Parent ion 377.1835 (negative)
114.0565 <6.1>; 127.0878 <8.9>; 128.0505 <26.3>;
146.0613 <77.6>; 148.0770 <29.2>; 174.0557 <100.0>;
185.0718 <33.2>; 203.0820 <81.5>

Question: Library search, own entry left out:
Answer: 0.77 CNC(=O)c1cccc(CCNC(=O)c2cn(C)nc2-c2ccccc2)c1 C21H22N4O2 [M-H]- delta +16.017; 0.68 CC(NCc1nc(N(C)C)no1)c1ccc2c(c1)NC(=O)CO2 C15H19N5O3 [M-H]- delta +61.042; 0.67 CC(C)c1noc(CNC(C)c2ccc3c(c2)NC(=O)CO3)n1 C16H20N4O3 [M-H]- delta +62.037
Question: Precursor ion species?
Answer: [M+HCOO]-
Question: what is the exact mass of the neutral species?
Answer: 332.1848
Question: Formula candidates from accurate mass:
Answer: C17H24N4O3 (+1.4 ppm), C14H25FN4O4 (-2.1 ppm), C11H25N8O2P (+4.5 ppm), C17H24F4N2 (-6.8 ppm), C12H22F2N8O (-9.5 ppm); 25 CHNOPSFCl formulas within 10 ppm
Question: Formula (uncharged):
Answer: C17H24N4O3
Question: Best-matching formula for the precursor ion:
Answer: C18H25N4O5-
Question: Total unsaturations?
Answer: 8
Question: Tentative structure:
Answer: O=C(NCCc1cccc(C(=O)NC)c1)N1CC(=O)N(C)C(C)C1
Question: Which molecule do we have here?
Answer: 3,4-dimethyl-N-{2-[3-(methylcarbamoyl)phenyl]ethyl}-5-oxopiperazine-1-carboxamide
Question: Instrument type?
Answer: Bruker timsTOF Pro 2
Question: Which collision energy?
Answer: 40 eV
Question: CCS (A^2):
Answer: 185.0
